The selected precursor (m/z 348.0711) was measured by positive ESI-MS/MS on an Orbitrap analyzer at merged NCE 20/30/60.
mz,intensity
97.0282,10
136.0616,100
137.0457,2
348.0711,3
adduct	[M+H]+
formula	C10H14N5O7P
precursor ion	C10H15N5O7P+
fragments	136.0616 C5H6N5+; 97.0282 C5H5O2+
diagnostic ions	136.0616 = protonated adenine
class	Purine nucleotides / Purine ribonucleotides
smiles	Nc1ncnc2c1ncn2C1OC(COP(=O)(O)O)C(O)C1O
name	5'-adenylic acid
reported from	Homo sapiens, Caenorhabditis elegans, Phaseolus vulgaris, among others
